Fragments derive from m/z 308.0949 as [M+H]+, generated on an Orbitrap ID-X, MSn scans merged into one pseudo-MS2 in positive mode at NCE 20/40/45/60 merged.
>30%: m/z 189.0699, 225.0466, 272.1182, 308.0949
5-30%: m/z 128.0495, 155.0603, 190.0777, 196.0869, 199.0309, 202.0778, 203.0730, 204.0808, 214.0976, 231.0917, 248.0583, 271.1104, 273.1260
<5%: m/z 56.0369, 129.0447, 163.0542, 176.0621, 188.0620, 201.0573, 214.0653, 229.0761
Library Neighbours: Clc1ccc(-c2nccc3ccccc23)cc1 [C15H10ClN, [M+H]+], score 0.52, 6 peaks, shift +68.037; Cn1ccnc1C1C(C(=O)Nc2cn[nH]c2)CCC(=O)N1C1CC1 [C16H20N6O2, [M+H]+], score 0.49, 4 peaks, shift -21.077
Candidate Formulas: C18H14ClN3 (0.0 ppm), C12H15F2NO6 (+2.9 ppm), C8H14F5N5S (-4.5 ppm); 24 CHNOPSFCl formulas within 5 ppm
Formula: C18H14ClN3
Fragments: 273.1260 C18H15N3+; 272.1182 C18H14N3+; 225.0466 C15H10Cl+; 196.0869 C12H10N3+; 189.0699 C15H9+
Neutral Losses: Cl (a chlorine radical) to 273.1260, ClH (hydrogen chloride) to 272.1182
Smiles: Cc1nnc2n1-c1ccccc1C(c1ccc(Cl)cc1)=CC2
